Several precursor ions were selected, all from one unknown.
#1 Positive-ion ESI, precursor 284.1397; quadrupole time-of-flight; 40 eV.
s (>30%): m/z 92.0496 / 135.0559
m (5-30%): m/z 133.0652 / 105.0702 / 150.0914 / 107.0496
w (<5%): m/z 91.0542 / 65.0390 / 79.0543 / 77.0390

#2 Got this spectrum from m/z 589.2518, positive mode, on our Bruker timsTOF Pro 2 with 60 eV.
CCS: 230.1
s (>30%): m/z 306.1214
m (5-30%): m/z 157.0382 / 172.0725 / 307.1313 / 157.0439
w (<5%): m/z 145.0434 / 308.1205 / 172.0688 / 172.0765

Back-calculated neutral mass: 283.1324 from 284.1397 as [M+H]+; 283.1313 from 589.2518 as [2M+Na]+.
- Formula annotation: C16H17N3O2
- MS2 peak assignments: from the [2M+Na]+ precursor, 306.1214 C16H17N3NaO2+; 172.0725 C9H11NNaO+; 157.0382 C7H6N2NaO+
- Tentative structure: O=C(NCc1ccccn1)N1CCOc2ccccc2C1
- Any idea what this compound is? N-[(pyridin-2-yl)methyl]-2,3,4,5-tetrahydro-1,4-benzoxazepine-4-carboxamide
